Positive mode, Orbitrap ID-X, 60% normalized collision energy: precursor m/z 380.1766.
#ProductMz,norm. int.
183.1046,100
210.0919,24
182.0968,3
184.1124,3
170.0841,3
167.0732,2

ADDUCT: [M+H]+
FORMULA: C25H21N3O
SMILES: Cc1cc(-c2ccc(CC(=O)Nc3ccc(-c4cccnc4)cc3)cc2)ccn1
NAME: Wnt-C59
